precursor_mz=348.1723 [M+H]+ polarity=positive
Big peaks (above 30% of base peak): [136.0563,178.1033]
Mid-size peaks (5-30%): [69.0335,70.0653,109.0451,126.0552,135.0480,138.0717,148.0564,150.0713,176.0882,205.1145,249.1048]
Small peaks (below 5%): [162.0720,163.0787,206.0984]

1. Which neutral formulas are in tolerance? C18H22FN3O3 (+1.5 ppm), C13H25N5O4S (+6.6 ppm), C26H21N (-6.8 ppm); 51 CHNOPSFCl formulas within 10 ppm
2. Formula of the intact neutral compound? C18H22FN3O3
3. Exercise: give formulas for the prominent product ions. 178.1033 C11H13FN+, 138.0717 C8H9FN+, 136.0563 C8H7FN+, 126.0552 C6H8NO2+, 109.0451 C7H6F+
4. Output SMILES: c1(N2CCCC(NC(=O)C3(C(=O)NC)CC3)C2=O)ccc(F)cc1C
5. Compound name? N1-[1-(4-fluoro-2-methylphenyl)-2-oxopiperidin-3-yl]-N'1-methylcyclopropane-1,1-dicarboxamide
6. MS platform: Bruker timsTOF Pro 2
7. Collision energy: 60 eV
8. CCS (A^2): 183.1
